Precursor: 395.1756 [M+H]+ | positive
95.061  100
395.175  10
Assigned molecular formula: C21H23ClN6. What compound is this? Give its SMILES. Cc1cc(Cl)c2ncc(C#N)c(N3CCCN(Cc4cnn(C)c4)CC3)c2c1. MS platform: Bruker timsTOF Pro 2. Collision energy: stepped 20/40/60 eV. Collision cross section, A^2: 196.3.
